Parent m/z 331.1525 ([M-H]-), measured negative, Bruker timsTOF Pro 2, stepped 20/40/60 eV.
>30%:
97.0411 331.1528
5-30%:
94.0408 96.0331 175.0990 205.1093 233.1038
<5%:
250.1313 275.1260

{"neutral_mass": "332.1597", "candidate_formulas": "C15H20N6O3 (+0.3 ppm), C11H25FN2O8 (+0.9 ppm), C15H23ClF2N4 (+5.6 ppm), C8H25FN8OS2 (+6.3 ppm); 46 CHNOPSFCl formulas within 10 ppm", "formula": "C15H20N6O3", "smiles": "Cc1cc(NC(=O)CN2CCOC(CNc3cccnn3)C2)no1"}
